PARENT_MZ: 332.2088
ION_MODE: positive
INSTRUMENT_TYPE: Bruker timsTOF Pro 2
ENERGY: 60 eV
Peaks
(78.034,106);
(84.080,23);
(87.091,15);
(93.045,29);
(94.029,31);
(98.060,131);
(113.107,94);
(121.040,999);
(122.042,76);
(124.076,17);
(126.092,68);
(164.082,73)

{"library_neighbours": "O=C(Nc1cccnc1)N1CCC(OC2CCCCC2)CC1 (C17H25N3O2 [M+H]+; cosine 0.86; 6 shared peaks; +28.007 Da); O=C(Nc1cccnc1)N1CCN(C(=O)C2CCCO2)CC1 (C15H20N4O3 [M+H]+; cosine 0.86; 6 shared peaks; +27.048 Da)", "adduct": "[M+H]+", "formula": "C17H25N5O2", "fragments": "164.082 C8H10N3O+, 126.092 C7H12NO+, 121.040 C6H5N2O+, 113.107 C6H13N2+, 98.060 C5H8NO+, 94.029 C5H4NO+, 78.034 C5H4N+", "groups": "amide, tertiary amine, urea, pyridine, piperazine", "smiles": "O=C(NCCN1CCN(C(=O)C2CCC2)CC1)Nc1cccnc1"}
